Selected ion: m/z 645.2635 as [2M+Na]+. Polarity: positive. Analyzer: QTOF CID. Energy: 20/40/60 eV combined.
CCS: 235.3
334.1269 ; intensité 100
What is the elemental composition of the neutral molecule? C15H21NO6
Report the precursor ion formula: C30H42N2NaO12+
What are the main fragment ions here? 334.1269 C15H21NNaO6+
